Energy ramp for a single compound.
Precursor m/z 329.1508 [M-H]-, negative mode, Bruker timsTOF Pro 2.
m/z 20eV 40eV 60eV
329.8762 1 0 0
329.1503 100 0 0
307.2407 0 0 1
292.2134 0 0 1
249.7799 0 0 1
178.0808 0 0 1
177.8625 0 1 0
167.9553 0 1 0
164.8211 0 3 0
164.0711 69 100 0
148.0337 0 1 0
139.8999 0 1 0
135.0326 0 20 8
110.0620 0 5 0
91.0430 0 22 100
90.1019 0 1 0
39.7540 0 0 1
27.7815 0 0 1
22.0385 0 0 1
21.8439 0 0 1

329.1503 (C18H21N2O4-) dominates at low energy and 91.0430 (C6H5N-) at high energy.
Deduce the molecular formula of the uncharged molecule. C18H22N2O4
Best-matching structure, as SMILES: CCOC(=O)c1cccc(NC(=O)C2(C(=O)NC3CC3)CCC2)c1
